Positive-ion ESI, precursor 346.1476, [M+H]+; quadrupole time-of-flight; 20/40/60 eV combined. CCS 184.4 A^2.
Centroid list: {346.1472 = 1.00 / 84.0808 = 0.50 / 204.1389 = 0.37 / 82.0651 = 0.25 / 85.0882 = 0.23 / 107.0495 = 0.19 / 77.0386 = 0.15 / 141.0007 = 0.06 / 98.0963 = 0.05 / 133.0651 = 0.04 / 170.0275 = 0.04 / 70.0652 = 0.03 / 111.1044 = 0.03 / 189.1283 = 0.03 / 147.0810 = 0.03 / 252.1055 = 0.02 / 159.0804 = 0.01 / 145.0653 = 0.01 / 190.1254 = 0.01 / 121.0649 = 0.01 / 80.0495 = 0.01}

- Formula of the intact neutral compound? C19H23NO3S
- What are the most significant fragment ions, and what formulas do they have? 204.1389 C13H18NO+, 84.0808 C5H10N+, 82.0651 C5H8N+
- Moieties: phenol, sulfonamide, benzene ring, piperidine
- Give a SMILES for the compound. O=S(=O)(c1ccccc1)N1CCC(CCc2ccc(O)cc2)CC1
